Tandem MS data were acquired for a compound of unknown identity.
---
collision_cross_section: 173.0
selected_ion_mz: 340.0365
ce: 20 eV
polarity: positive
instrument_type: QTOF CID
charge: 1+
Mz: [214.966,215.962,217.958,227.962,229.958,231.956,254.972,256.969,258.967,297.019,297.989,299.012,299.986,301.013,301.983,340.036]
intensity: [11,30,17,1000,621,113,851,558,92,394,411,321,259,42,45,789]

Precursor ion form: [M+H]+
Elemental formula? C13H11Cl2N5O2
Structure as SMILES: CCCn1nnnc1CN1C(=O)c2cc(Cl)c(Cl)cc2C1=O
